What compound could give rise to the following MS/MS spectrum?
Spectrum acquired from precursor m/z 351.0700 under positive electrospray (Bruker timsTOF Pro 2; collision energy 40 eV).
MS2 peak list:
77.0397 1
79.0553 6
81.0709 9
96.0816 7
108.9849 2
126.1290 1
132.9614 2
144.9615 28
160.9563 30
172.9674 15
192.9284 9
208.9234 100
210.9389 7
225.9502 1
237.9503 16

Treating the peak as [M+H]+ leaves a neutral of 351.0700 - 1.0073 = 350.0627 Da.
130 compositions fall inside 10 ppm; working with C14H20Cl2N2O2S (+1.3 ppm; RDBE 5).
Breaking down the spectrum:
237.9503 C7H6Cl2NO2S+, loss of C7H15N
210.9389 C6H5Cl2O2S+, loss of C8H16N2
208.9234 C6H3Cl2O2S+, loss of C8H18N2
192.9284 C6H3Cl2OS+, loss of C8H18N2O
96.0816 C6H10N+, loss of C8H11Cl2NO2S
81.0709 C6H9+, loss of C8H12Cl2N2O2S
79.0553 C6H7+, loss of C8H14Cl2N2O2S
Likely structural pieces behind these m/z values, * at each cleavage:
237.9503 *CNS(=O)(=O)c1c(Cl)cccc1Cl
210.9389 *S(=O)(=O)c1c(Cl)cccc1Cl
208.9234 *S(=O)(=O)c1c(Cl)cccc1Cl
81.0709 *CC1(*)CCCC1
Answer: C14H20Cl2N2O2S, CN(C)C1(CNS(=O)(=O)c2c(Cl)cccc2Cl)CCCC1
